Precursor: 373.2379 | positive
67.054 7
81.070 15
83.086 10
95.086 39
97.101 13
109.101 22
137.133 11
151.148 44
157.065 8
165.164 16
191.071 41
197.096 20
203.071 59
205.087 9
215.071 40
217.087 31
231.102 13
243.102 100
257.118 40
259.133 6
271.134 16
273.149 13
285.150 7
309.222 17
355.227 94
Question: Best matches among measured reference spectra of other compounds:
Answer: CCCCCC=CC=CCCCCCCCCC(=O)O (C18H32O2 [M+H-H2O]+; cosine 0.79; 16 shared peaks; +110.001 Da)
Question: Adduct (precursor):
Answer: [M+H-H2O]+
Question: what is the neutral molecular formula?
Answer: C23H34O5
Question: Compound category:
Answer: Benzenoids > Benzene and substituted derivatives > Phenoxyacetic acid derivatives
Question: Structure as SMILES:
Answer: CCCCCC(O)CCC1C(O)CC2Cc3c(cccc3OCC(=O)O)CC21
Question: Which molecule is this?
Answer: Treprostinil
Question: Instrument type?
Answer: Orbitrap ID-X
Question: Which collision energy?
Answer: NCE 15
